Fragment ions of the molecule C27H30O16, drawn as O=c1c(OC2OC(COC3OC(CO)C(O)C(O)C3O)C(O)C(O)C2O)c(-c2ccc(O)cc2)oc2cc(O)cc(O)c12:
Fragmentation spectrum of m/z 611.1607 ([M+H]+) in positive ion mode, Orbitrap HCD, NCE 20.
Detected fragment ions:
287.0550,"100" C15H11O6+
145.0491,"12" C6H9O4+
85.0279,"9" C4H5O2+
127.0385,"5" C6H7O3+
163.0597,"2" C6H11O5+
